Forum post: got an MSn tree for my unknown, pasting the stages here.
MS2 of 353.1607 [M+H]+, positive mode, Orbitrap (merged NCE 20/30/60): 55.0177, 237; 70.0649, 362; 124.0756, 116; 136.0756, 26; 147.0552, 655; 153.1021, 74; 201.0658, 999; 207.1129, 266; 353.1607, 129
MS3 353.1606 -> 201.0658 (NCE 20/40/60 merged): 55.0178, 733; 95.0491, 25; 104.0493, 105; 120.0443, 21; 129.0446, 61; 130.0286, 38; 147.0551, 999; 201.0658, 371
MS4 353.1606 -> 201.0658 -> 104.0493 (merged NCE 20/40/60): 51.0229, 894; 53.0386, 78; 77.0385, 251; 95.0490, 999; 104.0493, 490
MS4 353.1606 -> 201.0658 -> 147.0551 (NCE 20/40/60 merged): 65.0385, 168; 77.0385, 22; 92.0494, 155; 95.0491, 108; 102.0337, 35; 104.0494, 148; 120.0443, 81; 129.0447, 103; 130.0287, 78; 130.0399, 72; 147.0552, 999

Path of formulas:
C19H21N4O3+ -(C8H12N2O)-> C11H9N2O2+ -(C4H3NO2)-> C7H6N+
C19H21N4O3+ -(C8H12N2O)-> C11H9N2O2+ -(C3H2O)-> C8H7N2O+
- Formula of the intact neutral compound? C19H20N4O3
- Identified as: 3-{3-[2-(5-methyl-1,2-oxazol-3-yl)pyrrolidin-1-yl]-3-oxopropyl}-3,4-dihydroquinazolin-4-one
- Translate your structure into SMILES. Cc1cc(C2CCCN2C(=O)CCn2cnc3ccccc3c2=O)no1
